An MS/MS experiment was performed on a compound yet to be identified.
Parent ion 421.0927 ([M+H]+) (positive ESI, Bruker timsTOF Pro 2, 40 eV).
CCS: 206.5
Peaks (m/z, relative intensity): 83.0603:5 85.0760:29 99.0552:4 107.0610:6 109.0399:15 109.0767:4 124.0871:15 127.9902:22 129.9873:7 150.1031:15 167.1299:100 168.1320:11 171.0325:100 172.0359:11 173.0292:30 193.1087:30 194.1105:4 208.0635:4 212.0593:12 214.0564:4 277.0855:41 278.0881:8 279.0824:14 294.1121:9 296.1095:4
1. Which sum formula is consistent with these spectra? C18H18Cl2N6O2
2. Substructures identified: amide; piperazine; pyrazole; aryl chloride
3. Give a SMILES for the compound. Cn1cc(C2CN(C(=O)c3cc(Cl)c[nH]3)CCN2C(=O)c2cc(Cl)c[nH]2)cn1
4. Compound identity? 1,4-bis(4-chloro-1H-pyrrole-2-carbonyl)-2-(1-methyl-1H-pyrazol-4-yl)piperazine
